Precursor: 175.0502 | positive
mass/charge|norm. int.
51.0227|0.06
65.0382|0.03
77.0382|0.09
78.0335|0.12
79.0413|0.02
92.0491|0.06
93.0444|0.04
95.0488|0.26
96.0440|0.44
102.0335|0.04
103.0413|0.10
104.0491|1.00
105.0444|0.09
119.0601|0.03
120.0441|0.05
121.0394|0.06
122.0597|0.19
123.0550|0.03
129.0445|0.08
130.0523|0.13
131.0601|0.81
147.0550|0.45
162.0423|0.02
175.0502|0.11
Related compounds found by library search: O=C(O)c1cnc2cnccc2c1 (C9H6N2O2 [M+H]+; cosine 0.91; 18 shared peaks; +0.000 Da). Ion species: [M+H]+. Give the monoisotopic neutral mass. 174.0429. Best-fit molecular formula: C9H6N2O2. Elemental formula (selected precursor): C9H7N2O2+. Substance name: 1,8-naphthyridine-4-carboxylic acid. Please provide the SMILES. O=C(O)c1ccnc2ncccc12. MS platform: Orbitrap ID-X. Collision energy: NCE 60.
